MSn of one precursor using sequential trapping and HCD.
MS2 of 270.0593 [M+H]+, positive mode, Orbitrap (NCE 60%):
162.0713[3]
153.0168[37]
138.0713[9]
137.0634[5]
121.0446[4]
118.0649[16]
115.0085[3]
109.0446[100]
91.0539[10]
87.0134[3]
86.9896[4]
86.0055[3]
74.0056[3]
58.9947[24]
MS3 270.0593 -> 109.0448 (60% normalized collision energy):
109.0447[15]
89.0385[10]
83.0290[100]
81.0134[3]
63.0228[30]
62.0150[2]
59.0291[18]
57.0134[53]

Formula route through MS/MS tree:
C12H13FNO3S+ -(C5H7NO3S)-> C7H6F+
Based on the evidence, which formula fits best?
C12H12FNO3S
SMILES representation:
O=C(O)C1CSC(Cc2ccc(F)cc2)C(=O)N1
